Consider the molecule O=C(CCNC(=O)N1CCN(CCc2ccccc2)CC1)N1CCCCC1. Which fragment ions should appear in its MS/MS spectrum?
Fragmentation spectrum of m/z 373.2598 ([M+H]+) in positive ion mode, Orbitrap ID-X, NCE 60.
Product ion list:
# 5-30%
183.113 [C9H15N2O2+] 112.076 [C6H10NO+] 99.092 [C5H11N2+] 69.070 [C5H9+]
# above 30% of base peak
191.154 [C12H19N2+] 140.107 [C8H14NO+] 105.070 [C8H9+] 86.096 [C5H12N+]
